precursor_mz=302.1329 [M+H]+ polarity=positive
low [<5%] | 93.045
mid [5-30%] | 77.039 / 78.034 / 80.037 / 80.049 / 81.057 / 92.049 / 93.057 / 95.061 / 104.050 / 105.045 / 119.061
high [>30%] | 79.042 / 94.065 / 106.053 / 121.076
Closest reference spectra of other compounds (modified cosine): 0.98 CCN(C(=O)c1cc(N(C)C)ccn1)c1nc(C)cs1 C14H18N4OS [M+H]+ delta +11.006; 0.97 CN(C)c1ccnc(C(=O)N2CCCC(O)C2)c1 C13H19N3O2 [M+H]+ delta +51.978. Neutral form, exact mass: 301.1249. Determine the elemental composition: C16H19N3OS. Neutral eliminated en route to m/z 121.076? C9H11NOS. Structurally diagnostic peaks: 77.039 = phenyl. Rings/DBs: 9. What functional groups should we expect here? amide; thioether; benzene ring; pyridine. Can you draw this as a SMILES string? CSc1cccc(N(C)C(=O)c2cc(N(C)C)ccn2)c1. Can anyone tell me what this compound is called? 4-(dimethylamino)-N-methyl-N-[3-(methylsulfanyl)phenyl]pyridine-2-carboxamide. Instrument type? Bruker timsTOF Pro 2. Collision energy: 60 eV. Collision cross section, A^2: 167.4.
